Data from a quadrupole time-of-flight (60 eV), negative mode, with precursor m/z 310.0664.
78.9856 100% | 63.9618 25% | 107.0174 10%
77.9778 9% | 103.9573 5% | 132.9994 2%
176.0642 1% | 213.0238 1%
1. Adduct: [M-H]-
2. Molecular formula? C13H14FN3O3S
3. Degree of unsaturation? 8
4. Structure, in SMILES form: CCS(=O)(=O)CC(=O)Nc1ccc(-n2cccn2)c(F)c1
